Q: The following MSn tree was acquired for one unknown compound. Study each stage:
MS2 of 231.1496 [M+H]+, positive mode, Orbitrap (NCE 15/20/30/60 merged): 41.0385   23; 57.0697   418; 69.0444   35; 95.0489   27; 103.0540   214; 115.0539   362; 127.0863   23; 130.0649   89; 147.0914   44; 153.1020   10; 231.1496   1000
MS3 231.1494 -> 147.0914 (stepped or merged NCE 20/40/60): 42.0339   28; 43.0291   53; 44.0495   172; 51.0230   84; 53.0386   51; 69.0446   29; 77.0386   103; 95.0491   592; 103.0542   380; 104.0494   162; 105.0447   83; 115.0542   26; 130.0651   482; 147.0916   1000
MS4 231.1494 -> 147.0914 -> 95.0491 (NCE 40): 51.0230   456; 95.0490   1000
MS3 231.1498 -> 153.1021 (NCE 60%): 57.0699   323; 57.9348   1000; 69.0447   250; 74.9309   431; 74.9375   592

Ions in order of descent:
C14H19N2O+ -(C5H8O)-> C9H11N2+
C14H19N2O+ -(C6H6)-> C8H13N2O+
Question: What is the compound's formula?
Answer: C14H18N2O
Question: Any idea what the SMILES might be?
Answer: CC(C)(C)C(=O)N1N=CCC1c1ccccc1
